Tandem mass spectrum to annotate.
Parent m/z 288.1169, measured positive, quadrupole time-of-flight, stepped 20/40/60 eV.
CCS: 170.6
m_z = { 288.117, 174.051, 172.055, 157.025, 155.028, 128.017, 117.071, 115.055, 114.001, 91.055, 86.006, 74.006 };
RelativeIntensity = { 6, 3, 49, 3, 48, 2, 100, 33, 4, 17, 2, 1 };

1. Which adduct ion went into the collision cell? [M+H]+
2. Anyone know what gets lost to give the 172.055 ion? C9H8
3. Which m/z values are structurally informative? 91.055 = benzyl/tropylium
4. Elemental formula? C15H17N3OS
5. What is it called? N-(2,3-dihydro-1H-inden-1-yl)-3-methyl-5-(methylamino)-1,2-thiazole-4-carboxamide
6. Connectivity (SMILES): n1sc(NC)c(C(=O)NC2CCc3ccccc32)c1C
